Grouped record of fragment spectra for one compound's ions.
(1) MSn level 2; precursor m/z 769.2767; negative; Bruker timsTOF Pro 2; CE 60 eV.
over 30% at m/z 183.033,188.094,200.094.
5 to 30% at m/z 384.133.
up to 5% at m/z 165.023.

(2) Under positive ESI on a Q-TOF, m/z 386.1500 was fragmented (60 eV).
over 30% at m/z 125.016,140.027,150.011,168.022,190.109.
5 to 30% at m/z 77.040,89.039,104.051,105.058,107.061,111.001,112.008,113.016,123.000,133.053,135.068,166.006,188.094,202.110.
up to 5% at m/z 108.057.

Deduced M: 385.1420 from 769.2767 as [2M-H]-; 385.1427 from 386.1500 as [M+H]+.
formula	C18H20ClN7O
fragments	from the [M+H]+ precursor, 190.109 C9H12N5+, 168.022 C8H7ClNO+, 150.011 C8H5ClN+, 140.027 C7H7ClN+, 125.016 C7H6Cl+
smiles	CCc1nnc(C2CN(C(=O)c3ccc(Cl)cc3NC)Cc3c[nH]nc32)[nH]1
